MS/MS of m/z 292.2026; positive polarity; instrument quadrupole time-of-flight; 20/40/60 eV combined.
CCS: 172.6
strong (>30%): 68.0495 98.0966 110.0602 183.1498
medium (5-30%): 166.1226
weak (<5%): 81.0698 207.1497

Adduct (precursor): [M+H]+. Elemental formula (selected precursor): C16H26N3O2+. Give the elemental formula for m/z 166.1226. C10H16NO+. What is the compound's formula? C16H25N3O2. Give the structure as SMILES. C1CCCC(NCc2c(C)noc2C)(C(=O)NCC=C)C1. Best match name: 1-{[(3,5-dimethyl-1,2-oxazol-4-yl)methyl]amino}-N-(prop-2-en-1-yl)cyclohexane-1-carboxamide.
